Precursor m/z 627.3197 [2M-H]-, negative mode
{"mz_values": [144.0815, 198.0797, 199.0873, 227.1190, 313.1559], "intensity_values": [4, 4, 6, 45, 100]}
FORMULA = C18H22N2O3
FRAGMENTS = 313.1559 C18H21N2O3-, 227.1190 C14H15N2O-, 199.0873 C12H11N2O-, 144.0815 C10H10N-
SMILES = C(=O)(c1cn(CC)c2ccccc12)N(CC(C)C(=O)O)C1CC1
INSTRUMENT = Bruker timsTOF Pro 2
COLLISION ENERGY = 20/40/60 eV combined
CCS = 237.5
